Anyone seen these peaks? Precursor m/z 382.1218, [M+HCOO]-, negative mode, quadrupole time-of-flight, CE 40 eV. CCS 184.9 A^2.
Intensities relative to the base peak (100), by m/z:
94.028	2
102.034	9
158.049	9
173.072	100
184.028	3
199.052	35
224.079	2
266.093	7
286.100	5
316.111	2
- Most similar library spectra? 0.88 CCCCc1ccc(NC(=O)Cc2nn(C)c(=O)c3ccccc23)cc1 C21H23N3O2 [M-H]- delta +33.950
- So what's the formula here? C16H17F2N3O3
- Major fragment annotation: 266.093 C15H12N3O2-; 199.052 C11H7N2O2-; 173.072 C10H9N2O-
- Please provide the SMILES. n1c(CC(=O)N2CC(F)(F)CC2CO)c2ccccc2c(=O)n1C
